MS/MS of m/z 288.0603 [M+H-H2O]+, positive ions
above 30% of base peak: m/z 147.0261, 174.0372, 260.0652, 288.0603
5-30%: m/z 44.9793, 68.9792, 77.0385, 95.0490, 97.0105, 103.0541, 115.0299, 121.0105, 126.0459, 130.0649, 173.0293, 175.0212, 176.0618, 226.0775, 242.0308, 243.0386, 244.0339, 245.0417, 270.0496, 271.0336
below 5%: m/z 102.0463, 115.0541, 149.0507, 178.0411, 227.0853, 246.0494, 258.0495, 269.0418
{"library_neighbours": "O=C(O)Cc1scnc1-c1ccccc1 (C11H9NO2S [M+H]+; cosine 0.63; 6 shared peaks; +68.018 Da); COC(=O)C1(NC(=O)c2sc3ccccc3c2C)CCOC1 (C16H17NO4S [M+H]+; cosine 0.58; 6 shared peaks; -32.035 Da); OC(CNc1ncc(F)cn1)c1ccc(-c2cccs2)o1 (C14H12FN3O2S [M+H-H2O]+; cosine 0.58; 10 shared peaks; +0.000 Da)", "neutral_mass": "305.0634", "formula": "C14H12FN3O2S", "fragments": "270.0496 C14H9FN3S+; 260.0652 C13H11FN3S+; 175.0212 C10H7OS+; 174.0372 C10H8NS+; 147.0261 C9H7S+", "smiles": "OC(CNc1ncc(F)cn1)(c1ccoc1)c1cccs1", "instrument": "Orbitrap ID-X, MSn scans merged into one pseudo-MS2", "collision_energy": "stepped or merged NCE 20/30/40/60"}
